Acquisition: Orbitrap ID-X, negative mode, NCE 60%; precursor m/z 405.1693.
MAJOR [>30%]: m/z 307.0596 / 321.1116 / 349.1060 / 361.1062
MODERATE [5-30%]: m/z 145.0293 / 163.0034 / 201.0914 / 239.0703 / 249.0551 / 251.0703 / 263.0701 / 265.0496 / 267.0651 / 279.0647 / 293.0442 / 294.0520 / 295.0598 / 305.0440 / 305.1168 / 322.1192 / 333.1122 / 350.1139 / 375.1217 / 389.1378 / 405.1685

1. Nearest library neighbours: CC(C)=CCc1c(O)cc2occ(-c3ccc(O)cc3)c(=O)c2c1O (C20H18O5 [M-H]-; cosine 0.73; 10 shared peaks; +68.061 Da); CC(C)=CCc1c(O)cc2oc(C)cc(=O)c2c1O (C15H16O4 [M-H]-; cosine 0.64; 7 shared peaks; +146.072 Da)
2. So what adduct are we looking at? [M-H]-
3. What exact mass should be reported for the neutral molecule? 406.1780
4. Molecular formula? C25H26O5
5. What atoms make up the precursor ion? C25H25O5-
6. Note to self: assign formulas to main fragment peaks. 389.1378 C24H21O5-; 349.1060 C21H17O5-; 321.1116 C20H17O4-; 293.0442 C17H9O5-; 267.0651 C16H11O4-
7. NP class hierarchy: Shikimates and Phenylpropanoids; Isoflavonoids; Isoflavones
8. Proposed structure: CC(C)=CCc1cc(-c2coc3c(CC=C(C)C)c(O)cc(O)c3c2=O)ccc1O
9. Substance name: isolupalbigenin
10. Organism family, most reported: Fabaceae
